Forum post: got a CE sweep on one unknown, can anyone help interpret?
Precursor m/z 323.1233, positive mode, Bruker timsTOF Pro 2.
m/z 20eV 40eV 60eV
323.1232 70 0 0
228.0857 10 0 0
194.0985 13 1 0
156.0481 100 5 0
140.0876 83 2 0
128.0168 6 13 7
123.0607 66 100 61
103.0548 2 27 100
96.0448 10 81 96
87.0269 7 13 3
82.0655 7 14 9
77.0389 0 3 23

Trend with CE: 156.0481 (C7H10NOS+) dominant early, 103.0548 (C8H7+) dominant late.
ADDUCT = [M+H]+
FRAGMENTS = 194.0985 C11H13FNO+; 156.0481 C7H10NOS+; 140.0876 C8H11FN+; 128.0168 C5H6NOS+; 123.0607 C8H8F+; 103.0548 C8H7+; 96.0448 C5H6NO+; 87.0269 C4H7S+
FORMULA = C16H19FN2O2S
SMILES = Cc1cc(CSC(C)C(=O)NCCc2ccc(F)cc2)on1
